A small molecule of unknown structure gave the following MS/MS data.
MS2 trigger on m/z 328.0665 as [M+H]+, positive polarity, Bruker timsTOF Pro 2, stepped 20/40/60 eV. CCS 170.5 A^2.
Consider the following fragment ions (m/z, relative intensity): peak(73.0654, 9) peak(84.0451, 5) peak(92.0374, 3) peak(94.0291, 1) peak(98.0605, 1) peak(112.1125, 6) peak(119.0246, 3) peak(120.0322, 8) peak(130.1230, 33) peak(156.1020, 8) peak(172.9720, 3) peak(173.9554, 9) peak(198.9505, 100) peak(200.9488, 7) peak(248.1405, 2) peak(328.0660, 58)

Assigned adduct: [M+H]+. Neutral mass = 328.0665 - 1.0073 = 327.0592 Da.
Allowing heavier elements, C13H18BrN3O2 fits at +3.0 ppm (RDBE 6).
Which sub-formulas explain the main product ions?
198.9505 C6H4BrN2O+, loss of C7H15NO
156.1020 C8H14NO2+, loss of C5H5BrN2
130.1230 C7H16NO+, loss of C6H3BrN2O
120.0322 C6H4N2O+, loss of C7H15BrNO
112.1125 C7H14N+, loss of C6H5BrN2O2
84.0451 C4H6NO+, loss of C9H13BrN2O
73.0654 C4H9O+, loss of C9H10BrN3O
With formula C13H18BrN3O2, the structure that explains the spectrum is c1(Br)cnccc1NC(=O)N1CC(C)OC(C)(C)C1.
A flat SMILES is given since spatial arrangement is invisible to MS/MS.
